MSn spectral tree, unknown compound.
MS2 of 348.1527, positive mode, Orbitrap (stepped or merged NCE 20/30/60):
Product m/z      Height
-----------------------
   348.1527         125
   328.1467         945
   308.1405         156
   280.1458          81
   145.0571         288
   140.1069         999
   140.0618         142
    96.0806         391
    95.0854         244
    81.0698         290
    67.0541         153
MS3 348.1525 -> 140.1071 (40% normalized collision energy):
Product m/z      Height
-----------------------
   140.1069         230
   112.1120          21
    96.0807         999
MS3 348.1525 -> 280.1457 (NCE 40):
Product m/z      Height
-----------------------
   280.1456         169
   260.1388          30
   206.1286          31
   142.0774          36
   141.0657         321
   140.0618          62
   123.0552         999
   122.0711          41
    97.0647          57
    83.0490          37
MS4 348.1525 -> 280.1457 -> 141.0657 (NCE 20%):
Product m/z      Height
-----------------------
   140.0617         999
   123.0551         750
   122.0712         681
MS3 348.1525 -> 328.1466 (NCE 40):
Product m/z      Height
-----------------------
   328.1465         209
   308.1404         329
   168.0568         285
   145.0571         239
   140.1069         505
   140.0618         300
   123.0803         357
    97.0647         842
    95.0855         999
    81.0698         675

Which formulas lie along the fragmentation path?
C15H21F3N3O3+ -(C7H7F3N2O2)-> C8H14NO+
C15H21F3N3O3+ -(CH2F2O)-> C14H19FN3O2+
C15H21F3N3O3+ -(FH)-> C15H20F2N3O3+
adduct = [M+H]+
formula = C15H20F3N3O3
smiles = Cn1cc(CC(=O)N2CCCC(CCC(=O)O)C2)c(C(F)(F)F)n1
